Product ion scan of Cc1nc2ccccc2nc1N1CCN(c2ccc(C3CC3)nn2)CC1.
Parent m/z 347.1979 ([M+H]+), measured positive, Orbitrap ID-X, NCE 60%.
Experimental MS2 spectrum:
- pk 44.0493 15 [C2H6N+]
- pk 119.0601 11 [C7H7N2+]
- pk 143.0601 42 [C9H7N2+]
- pk 159.0915 14 [C10H11N2+]
- pk 162.1024 88 [C9H12N3+]
- pk 186.1025 100 [C11H12N3+]
- pk 188.1181 13 [C11H14N3+]
- pk 212.1185 11 [C13H14N3+]
